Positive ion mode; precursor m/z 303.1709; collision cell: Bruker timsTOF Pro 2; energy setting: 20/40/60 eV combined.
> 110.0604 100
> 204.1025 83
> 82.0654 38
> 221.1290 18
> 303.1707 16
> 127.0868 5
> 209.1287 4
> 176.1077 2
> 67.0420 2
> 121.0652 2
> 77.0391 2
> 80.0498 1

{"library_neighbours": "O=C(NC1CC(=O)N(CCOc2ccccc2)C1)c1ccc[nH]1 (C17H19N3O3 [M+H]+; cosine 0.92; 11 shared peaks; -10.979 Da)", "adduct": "[M+H]+", "candidate_formulas": "C17H22N2O3 (+1.9 ppm), C11H23N6O2P (+5.3 ppm), C11H24F2N2O5 (-5.6 ppm), C15H19FN6 (-6.3 ppm), C14H26N2O3S (-9.2 ppm); 20 CHNOPSFCl formulas within 10 ppm", "formula": "C17H22N2O3", "fragments": "221.1290 C12H17N2O2+; 204.1025 C12H14NO2+; 127.0868 C6H11N2O+; 110.0604 C6H8NO+; 82.0654 C5H8N+", "smiles": "O=C(NC1CC(=O)N(CCOc2ccccc2)C1)C1CCC1"}
